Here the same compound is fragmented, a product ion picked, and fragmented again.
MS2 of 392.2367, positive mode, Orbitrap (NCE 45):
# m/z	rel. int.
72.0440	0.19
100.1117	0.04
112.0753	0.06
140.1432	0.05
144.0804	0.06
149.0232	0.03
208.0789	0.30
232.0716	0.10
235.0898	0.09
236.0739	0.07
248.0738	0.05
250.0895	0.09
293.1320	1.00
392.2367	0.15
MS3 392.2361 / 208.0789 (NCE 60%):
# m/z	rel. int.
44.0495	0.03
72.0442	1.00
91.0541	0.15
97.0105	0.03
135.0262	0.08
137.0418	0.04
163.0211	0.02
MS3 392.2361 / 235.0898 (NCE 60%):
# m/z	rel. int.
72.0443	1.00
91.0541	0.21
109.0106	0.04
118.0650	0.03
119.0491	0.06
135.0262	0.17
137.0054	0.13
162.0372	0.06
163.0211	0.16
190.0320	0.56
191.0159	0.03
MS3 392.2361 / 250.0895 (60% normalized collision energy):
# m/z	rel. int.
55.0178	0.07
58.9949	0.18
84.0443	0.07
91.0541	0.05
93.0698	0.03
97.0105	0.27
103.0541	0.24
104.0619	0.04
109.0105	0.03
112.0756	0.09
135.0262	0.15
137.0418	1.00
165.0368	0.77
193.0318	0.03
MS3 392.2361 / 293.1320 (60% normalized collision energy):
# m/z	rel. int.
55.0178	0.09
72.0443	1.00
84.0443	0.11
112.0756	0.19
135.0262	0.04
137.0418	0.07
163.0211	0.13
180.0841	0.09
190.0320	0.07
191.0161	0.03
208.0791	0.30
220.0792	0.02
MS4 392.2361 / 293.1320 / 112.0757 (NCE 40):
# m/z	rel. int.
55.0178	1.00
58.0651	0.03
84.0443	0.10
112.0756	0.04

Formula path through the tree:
C21H34N3O2S+, minus C10H20N2O gives C11H14NOS+
C21H34N3O2S+, minus C9H19NO gives C12H15N2OS+
C21H34N3O2S+, minus C8H18N2 gives C13H16NO2S+
C21H34N3O2S+, minus C6H13N gives C15H21N2O2S+, minus C9H11NOS gives C6H10NO+
Adduct	[M+H]+
Formula	C21H33N3O2S
Smiles	CC1CCN(CCCNC(=O)C2CCc3sc(C(=O)N(C)C)cc3C2)CC1
Name	N2,N2-DIMETHYL-N5-[3-(4-METHYLPIPERIDIN-1-YL)PROPYL]-4,5,6,7-TETRAHYDRO-1-BENZOTHIOPHENE-2,5-DICARBOXAMIDE
